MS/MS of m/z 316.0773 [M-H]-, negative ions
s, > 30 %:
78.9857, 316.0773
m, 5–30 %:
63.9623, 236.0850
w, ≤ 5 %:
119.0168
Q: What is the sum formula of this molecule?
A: C14H20ClNO3S
Q: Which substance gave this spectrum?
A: 3-chloro-N-(2-ethyl-2-methanesulfonylbutyl)benzamide
Q: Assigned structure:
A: CCC(CC)(CNC(=O)c1cccc(Cl)c1)S(C)(=O)=O
Q: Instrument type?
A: Bruker timsTOF Pro 2
Q: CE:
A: 20/40/60 eV combined
Q: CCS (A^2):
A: 172.2
